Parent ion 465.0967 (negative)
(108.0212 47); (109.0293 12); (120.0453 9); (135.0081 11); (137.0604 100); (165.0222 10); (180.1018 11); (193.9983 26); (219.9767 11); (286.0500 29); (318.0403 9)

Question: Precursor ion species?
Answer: [M+Cl]-
Question: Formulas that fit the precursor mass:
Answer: C20H22ClF3N2O3 (+0.5 ppm), C24H25ClFO2P (+1.9 ppm), C18H18F4N4O4 (+2.0 ppm), C12H23FN6O8S (-2.1 ppm); 118 CHNOPSFCl formulas within 5 ppm
Question: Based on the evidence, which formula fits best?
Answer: C20H22ClF3N2O3
Question: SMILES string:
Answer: C(CN(C)C)Oc1cccc(OCC)c1C(=O)Nc1ccc(Cl)c(C(F)(F)F)c1
Question: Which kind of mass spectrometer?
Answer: Orbitrap ID-X
Question: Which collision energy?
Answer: NCE 60%
